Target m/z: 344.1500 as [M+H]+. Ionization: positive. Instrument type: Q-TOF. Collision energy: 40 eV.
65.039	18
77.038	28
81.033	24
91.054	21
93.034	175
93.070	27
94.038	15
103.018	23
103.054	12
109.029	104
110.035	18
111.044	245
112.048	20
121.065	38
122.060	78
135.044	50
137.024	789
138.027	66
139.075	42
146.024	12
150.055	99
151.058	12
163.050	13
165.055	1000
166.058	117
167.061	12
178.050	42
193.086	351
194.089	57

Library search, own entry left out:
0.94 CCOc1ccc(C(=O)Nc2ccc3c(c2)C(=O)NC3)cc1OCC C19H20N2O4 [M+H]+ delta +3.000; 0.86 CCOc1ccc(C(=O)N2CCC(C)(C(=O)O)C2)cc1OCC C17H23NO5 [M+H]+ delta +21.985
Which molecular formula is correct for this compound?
C19H21NO5
Compound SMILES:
c1cc(NC(=O)c2ccc(OCC)c(OCC)c2)ccc1C(=O)OC
